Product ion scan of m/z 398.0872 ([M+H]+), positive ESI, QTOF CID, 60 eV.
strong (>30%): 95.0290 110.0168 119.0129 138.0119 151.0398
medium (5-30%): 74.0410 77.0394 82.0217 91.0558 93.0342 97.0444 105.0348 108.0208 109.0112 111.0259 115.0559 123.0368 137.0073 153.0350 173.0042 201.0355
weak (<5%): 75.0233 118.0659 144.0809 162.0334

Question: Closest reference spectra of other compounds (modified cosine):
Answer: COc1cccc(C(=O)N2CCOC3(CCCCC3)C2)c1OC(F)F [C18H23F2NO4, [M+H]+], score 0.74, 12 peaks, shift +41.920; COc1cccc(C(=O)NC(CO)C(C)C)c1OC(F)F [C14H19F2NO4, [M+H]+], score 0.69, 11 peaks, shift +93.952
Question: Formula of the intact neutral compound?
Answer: C18H17F2NO5S
Question: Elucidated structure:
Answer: COc1cccc(C(=O)N2CCS(=O)(=O)c3ccccc3C2)c1OC(F)F
Question: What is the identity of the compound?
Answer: 4-[2-(difluoromethoxy)-3-methoxybenzoyl]-2,3,4,5-tetrahydro-1lambda6,4-benzothiazepine-1,1-dione
